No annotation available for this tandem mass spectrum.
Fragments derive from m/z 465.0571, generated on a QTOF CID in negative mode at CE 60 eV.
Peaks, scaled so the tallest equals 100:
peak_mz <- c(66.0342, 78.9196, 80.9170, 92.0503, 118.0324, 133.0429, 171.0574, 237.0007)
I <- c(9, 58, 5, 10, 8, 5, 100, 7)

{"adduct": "[M-H]-", "neutral_mass": "466.0641", "diagnostic_ions": "78.9196 = bromide", "formula": "C22H19BrN4O3", "rdbe": "15", "smiles": "O=C(NC1CCCN(c2ccc(Br)cc2)C1=O)c1ccc(=O)n(-c2ccccc2)n1"}
